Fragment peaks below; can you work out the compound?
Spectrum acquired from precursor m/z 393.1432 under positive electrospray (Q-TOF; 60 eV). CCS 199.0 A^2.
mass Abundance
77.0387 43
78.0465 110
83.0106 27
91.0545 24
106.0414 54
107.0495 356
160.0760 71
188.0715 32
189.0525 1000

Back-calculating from [M+H]+, 393.1432 - 1.0073 yields a neutral mass of 392.1359 Da.
Formula: C20H19F3N2O3, +2.9 ppm, RDBE 11 (one of 147 candidates at 10 ppm).
Interpretation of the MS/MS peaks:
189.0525 C9H8F3O+, loss of C11H12N2O2
160.0760 C10H10NO+, loss of C10H10F3NO2
107.0495 C7H7O+, loss of C13H13F3N2O2; hydroxybenzyl
106.0414 C7H6O+, loss of C13H14F3N2O2
78.0465 C6H6+, loss of C14H14F3N2O3
Substructure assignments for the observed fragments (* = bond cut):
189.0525 *Cc1ccc(OCC(F)(F)F)cc1
160.0760 *c1cccc(N2CCCC2=O)c1
Hit: 3-(2-oxopyrrolidin-1-yl)-N-{[4-(2,2,2-trifluoroethoxy)phenyl]methyl}benzamide, C20H19F3N2O3, O=C(NCc1ccc(OCC(F)(F)F)cc1)c1cccc(N2CCCC2=O)c1
